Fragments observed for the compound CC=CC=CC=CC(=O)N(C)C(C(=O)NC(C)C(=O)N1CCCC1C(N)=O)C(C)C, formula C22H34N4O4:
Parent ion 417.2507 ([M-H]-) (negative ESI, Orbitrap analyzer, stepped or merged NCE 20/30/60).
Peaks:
41.9982,295
87.0560,116
93.0706,84
113.0354,186
113.0716,53
139.0511,251
155.0822,248
183.1133,628
200.1398,315
211.0760,119
233.1285,999
417.2490,806
